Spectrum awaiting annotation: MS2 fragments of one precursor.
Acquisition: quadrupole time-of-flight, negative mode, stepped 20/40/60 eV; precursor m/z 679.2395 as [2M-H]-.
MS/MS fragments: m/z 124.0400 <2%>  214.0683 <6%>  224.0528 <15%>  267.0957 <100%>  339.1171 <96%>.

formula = C16H18F2N2O4
smiles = CN1CC(C(=O)N(CCC(=O)O)Cc2ccc(F)c(F)c2)CC1=O
